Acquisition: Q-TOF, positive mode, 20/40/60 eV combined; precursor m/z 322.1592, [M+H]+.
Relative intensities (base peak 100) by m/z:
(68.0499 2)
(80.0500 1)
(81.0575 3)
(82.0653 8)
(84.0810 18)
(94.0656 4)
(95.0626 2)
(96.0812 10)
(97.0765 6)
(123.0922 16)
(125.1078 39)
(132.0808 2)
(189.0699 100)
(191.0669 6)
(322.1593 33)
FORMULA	C16H23N3O2S
NAME	2-{octahydropyrrolo[1,2-a]pyrazine-2-sulfonyl}-1,2,3,4-tetrahydroisoquinoline
SMILES	O=S(=O)(N1CCc2ccccc2C1)N1CCN2CCCC2C1
